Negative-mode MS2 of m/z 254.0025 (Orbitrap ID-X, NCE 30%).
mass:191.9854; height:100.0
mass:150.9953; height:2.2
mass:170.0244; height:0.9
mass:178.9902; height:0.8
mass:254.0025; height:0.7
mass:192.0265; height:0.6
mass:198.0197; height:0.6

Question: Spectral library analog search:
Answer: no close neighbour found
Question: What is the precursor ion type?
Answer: [M-H]-
Question: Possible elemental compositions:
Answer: C11H7ClFNO3 (-0.3 ppm), C14H6ClNO2 (+4.2 ppm), C8H8ClF2NO4 (-4.8 ppm); 16 CHNOPSFCl formulas within 5 ppm
Question: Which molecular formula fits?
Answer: C11H7ClFNO3
Question: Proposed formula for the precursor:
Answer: C11H6ClFNO3-
Question: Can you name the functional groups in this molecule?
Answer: carboxylic acid; benzene ring; aryl fluoride; aryl chloride
Question: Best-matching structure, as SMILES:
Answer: Cc1onc(-c2c(F)cccc2Cl)c1C(=O)O
